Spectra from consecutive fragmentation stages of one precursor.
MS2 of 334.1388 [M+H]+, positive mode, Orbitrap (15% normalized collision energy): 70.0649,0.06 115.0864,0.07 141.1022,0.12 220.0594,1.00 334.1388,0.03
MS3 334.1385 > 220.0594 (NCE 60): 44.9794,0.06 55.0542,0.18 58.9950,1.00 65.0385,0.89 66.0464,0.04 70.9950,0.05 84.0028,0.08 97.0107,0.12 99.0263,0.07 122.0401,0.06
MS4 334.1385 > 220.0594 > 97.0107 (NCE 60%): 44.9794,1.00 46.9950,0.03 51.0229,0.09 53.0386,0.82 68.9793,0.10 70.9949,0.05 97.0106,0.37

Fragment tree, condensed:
C17H21FN3OS+ -(C5H10N2O)-> C12H11FNS+
Write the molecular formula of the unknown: C17H20FN3OS. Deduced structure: Cc1nc(-c2ccc(F)cc2)sc1C(C)NC(=O)C1CCCN1.
